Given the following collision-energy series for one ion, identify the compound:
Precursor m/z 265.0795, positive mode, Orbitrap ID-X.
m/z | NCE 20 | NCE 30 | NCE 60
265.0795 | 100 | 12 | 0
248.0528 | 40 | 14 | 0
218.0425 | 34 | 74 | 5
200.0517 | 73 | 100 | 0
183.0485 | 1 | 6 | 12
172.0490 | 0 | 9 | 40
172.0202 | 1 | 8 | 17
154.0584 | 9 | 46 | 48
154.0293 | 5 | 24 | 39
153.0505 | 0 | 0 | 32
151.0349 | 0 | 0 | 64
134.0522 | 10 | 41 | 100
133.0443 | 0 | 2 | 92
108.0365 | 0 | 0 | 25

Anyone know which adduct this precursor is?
[M+H]+
Anyone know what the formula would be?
C10H11F3N2O3
Assigned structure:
CC(N)(c1cc([N+](=O)[O-])ccc1F)C(F)(F)CO
